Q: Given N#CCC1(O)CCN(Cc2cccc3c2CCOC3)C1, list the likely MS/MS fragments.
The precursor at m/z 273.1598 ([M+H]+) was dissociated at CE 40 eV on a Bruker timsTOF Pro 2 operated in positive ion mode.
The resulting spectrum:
Abundant, above 30% of base peak: m/z 117.0704 [C9H9+]	115.0549 [C9H7+]
Less abundant, 5-30%: m/z 147.0816 [C10H11O+]	91.0544 [C7H7+]
CCS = 165.3
